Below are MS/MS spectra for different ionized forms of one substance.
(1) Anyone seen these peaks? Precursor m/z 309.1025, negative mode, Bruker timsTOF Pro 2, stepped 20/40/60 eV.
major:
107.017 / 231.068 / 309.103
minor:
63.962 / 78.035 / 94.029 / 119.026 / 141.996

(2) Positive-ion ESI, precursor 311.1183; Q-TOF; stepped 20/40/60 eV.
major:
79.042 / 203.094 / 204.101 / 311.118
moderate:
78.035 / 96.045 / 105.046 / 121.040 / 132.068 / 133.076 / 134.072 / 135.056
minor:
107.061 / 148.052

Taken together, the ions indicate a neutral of 310.1098 from 309.1025 as [M-H]-; 310.1110 from 311.1183 as [M+H]+.
Empirical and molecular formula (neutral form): C13H18N4O3S
Major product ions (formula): from the [M+H]+ precursor, 203.094 C10H11N4O+; 96.045 C5H6NO+; 79.042 C5H5N+; 78.035 C5H4N+
Which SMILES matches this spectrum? CCCS(=O)(=O)Nc1c(C)nn(C)c1Oc1cccnc1
